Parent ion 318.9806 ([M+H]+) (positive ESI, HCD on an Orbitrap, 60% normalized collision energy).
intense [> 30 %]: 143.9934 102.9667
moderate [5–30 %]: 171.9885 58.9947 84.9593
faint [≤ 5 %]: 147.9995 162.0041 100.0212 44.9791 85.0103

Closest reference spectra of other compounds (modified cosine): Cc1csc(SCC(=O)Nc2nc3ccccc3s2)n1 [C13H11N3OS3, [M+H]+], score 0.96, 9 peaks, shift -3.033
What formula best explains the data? C9H10N4OS4
Which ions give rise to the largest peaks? 171.9885 C6H6NOS2+; 147.9995 C3H6N3S2+; 143.9934 C5H6NS2+; 100.0212 C4H6NS+; 58.9947 C2H3S+
In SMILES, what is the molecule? CSc1nnc(NC(=O)CSc2nc(C)cs2)s1
